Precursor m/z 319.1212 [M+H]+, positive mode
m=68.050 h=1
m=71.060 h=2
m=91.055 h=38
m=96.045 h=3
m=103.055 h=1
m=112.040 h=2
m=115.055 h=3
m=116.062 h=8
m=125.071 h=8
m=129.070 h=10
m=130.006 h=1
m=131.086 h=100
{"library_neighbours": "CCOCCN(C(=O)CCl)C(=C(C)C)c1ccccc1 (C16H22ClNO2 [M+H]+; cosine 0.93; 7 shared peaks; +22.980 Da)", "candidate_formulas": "C17H19ClN2O2 (+1.3 ppm), C18H14N4O2 (+7.1 ppm), C12H16F6N2O (-8.7 ppm), C10H18N6O4S (+9.1 ppm); 60 CHNOPSFCl formulas within 10 ppm", "formula": "C17H19ClN2O2", "fragments": "131.086 C10H11+, 129.070 C10H9+, 125.071 C6H9N2O+, 116.062 C9H8+, 91.055 C7H7+", "groups": "amide; benzene ring; aryl chloride", "smiles": "Cc1noc(Cl)c1CC(=O)N(C)C1CCc2ccccc2C1", "instrument": "Bruker timsTOF Pro 2", "collision_energy": "40 eV", "ccs": "176.3"}
